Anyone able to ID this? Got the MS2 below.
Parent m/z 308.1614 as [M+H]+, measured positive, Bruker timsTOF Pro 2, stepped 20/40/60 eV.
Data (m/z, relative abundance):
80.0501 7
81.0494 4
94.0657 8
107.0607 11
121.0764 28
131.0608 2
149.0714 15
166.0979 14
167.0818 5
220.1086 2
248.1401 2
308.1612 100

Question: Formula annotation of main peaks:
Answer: 166.0979 C8H12N3O+, 149.0714 C8H9N2O+, 121.0764 C7H9N2+, 107.0607 C6H7N2+, 94.0657 C6H8N+, 80.0501 C5H6N+
Question: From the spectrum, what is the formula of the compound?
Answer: C15H21N3O4
Question: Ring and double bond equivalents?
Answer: 7
Question: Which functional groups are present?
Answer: carboxylic acid, amide, imidazole
Question: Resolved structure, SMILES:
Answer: Cn1cncc1C1CC1C(=O)NC1(CC(=O)O)CCCOC1
Question: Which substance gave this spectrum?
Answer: rac-2-{3-[(1R,2R)-2-(1-methyl-1H-imidazol-5-yl)cyclopropaneamido]oxan-3-yl}acetic acid
